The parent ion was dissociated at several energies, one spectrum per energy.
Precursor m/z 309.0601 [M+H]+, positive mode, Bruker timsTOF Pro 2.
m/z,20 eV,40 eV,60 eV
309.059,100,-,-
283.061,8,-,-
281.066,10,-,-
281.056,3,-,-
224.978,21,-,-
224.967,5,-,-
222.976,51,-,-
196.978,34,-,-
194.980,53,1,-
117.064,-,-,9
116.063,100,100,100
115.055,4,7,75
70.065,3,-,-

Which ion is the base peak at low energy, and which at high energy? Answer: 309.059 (C14H18BrN2O+) and 116.063 (C9H8+), respectively.
Question: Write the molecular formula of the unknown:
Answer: C14H17BrN2O
Question: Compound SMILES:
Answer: O=C(N1CCC(N)C1)C1(c2cccc(Br)c2)CC1
